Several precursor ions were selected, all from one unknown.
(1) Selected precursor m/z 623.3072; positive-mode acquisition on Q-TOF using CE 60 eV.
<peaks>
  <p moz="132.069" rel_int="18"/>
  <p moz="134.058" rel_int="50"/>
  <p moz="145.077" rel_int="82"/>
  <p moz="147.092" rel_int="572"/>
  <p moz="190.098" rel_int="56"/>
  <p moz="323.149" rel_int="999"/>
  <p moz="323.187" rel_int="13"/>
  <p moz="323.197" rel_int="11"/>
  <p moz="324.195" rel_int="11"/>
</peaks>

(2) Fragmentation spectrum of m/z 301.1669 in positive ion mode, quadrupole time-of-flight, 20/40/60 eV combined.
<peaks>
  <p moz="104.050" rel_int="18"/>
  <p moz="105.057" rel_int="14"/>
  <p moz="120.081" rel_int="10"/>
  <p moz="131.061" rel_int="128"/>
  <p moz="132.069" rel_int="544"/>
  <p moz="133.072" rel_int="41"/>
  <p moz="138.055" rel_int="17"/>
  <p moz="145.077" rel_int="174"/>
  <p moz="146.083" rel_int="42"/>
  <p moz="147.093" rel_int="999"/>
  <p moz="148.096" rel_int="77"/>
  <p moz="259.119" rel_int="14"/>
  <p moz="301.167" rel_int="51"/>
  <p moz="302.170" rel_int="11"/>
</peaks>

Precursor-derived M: 300.1590 from 623.3072 as [2M+Na]+; 300.1596 from 301.1669 as [M+H]+.
formula	C16H20N4O2
fragments	from the [2M+Na]+ precursor, 323.149 C16H20N4NaO2+; 190.098 C10H12N3O+; 147.092 C9H11N2+; 145.077 C9H9N2+; 134.058 C6H9NNaO+
smiles	Cc1ccnc(C(NC(=O)c2cc(C(C)C)on2)C2CC2)n1
